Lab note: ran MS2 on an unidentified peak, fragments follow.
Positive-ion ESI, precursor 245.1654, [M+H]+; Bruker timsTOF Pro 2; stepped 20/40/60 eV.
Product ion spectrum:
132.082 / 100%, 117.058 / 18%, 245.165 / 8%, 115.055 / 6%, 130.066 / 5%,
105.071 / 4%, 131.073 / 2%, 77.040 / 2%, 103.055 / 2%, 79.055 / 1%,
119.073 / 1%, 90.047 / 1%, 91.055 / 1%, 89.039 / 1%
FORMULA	C15H20N2O
GROUPS	amide; aniline nitrogen; benzene ring
SMILES	O=C(CN1CCc2ccccc21)NC1CCCC1
